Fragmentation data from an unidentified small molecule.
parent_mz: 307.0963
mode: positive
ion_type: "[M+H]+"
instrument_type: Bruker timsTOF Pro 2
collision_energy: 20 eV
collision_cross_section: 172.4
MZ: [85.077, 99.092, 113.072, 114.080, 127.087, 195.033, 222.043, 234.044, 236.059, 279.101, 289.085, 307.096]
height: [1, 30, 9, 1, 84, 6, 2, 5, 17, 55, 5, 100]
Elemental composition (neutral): C14H15ClN4O2
Compound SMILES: CN1CCN(Cc2nc3ccc(Cl)cc3c(=O)[nH]2)CC1=O
